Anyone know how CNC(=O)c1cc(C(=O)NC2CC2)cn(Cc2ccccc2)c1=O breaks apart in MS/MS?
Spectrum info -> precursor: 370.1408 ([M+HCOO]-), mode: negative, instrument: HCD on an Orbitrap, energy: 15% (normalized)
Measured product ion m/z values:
strong (>30%): 324.134 [C18H18N3O3-] 44.998
